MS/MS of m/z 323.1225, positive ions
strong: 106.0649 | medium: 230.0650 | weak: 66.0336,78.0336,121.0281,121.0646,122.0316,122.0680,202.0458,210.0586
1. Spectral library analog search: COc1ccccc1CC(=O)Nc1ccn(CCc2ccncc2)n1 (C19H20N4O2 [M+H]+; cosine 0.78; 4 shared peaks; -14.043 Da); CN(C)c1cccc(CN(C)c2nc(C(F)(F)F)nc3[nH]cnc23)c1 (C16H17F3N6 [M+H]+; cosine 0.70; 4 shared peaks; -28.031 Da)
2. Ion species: [M+H]+
3. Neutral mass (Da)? 322.1154
4. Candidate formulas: C14H13F3N6 (-0.5 ppm), C11H14F4N6O (-4.0 ppm), C11H19F5N2OS (+4.3 ppm); 29 CHNOPSFCl formulas within 5 ppm
5. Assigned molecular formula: C14H13F3N6
6. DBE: 10
7. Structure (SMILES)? CN(CCc1ccncc1)c1ccc2nnc(C(F)(F)F)n2n1
8. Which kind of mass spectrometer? Orbitrap ID-X
9. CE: NCE 60
